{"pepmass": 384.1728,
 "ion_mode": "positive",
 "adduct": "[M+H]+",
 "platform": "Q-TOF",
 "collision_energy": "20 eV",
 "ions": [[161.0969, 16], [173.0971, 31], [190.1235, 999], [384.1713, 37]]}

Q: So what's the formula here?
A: C21H22FN3O3
Q: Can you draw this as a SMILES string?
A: COc1cccc(C2CCCN2Cc2nc(COc3ccc(F)cc3)no2)c1
